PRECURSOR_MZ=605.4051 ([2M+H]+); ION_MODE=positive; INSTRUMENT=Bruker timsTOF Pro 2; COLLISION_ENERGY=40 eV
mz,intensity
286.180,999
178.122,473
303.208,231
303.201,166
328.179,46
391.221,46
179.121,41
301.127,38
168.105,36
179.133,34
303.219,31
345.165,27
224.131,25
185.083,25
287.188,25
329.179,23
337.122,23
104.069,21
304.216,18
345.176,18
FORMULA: C18H26N2O2
GROUPS: amide, methoxy, primary amine, benzene ring, pyrrolidine
SMILES: COc1ccccc1C1CCCN1C(=O)C1CCCC(N)C1
